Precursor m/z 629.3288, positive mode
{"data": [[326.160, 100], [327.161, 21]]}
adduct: [2M+Na]+
formula: C15H21N5O2
fragments: 326.160 C15H21N5NaO2+
instrument: Bruker timsTOF Pro 2
collision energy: 20 eV
ccs: 249.1
